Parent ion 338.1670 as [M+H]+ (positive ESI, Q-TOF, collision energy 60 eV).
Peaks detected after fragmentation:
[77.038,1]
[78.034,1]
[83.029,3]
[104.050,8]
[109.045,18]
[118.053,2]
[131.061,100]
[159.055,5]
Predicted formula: C20H20FN3O
Which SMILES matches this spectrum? O=C(Cc1c[nH]c2ncccc12)N(Cc1ccc(F)cc1)CC1CC1
